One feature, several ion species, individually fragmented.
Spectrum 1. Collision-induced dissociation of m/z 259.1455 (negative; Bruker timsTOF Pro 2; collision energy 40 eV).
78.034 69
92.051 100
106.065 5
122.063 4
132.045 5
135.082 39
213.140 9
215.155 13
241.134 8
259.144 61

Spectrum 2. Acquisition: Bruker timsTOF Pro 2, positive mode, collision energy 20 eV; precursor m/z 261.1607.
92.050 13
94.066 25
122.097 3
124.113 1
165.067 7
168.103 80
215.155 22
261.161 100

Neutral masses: 260.1528 from 259.1455 as [M-H]-; 260.1534 from 261.1607 as [M+H]+.
{"formula": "C15H20N2O2", "fragments": "from the [M-H]- precursor, 215.155 C14H19N2-, 213.140 C14H17N2-, 135.082 C9H11O-, 92.051 C6H6N-, 78.034 C5H4N-", "smiles": "O=C(O)C1CC2CCCCC2N1Cc1cccnc1"}
